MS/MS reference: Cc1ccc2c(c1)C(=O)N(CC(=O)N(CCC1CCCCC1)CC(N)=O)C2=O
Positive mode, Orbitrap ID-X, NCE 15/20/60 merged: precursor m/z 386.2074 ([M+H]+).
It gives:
strong (>30%): 174.0551 [C10H8NO2+]
medium (5-30%): 202.0499 [C11H8NO3+] 233.0922 [C12H13N2O3+] 341.1858 [C20H25N2O3+] 369.1805 [C21H25N2O4+]
weak (<5%): 67.0540 [C5H7+] 147.0440 [C9H7O2+] 245.0922 [C13H13N2O3+]
